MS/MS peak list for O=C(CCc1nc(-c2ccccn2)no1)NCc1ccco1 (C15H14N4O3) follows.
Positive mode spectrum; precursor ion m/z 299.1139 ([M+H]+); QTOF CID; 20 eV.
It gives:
81.0335 -> 100; 299.1139 -> 11; 120.0560 -> 11; 174.0669 -> 9; 202.0617 -> 9; 231.0877 -> 4
